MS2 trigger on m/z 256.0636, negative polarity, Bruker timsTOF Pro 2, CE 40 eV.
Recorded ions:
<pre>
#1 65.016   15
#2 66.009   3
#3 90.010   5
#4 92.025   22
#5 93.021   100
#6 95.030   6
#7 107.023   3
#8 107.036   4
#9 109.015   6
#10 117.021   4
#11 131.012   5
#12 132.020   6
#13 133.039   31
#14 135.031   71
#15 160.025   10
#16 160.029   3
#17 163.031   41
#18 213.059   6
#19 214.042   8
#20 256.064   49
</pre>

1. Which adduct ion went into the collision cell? [M-H]-
2. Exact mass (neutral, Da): 257.0713
3. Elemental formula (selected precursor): C12H7FN5O-
4. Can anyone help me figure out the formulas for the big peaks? 160.025 C6H2N5O-; 117.021 C5HN4-; 95.030 C6H4F-
5. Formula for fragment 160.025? C6H2N5O-
6. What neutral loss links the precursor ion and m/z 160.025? C6H5F
7. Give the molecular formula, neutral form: C12H8FN5O
8. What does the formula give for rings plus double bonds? 11
9. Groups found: amide; benzene ring; pyrimidine; aryl fluoride
10. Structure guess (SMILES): O=C(Nc1ccnc2ncnn12)c1ccc(F)cc1
11. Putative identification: 4-fluoro-N-{[1,2,4]triazolo[1,5-a]pyrimidin-7-yl}benzamide
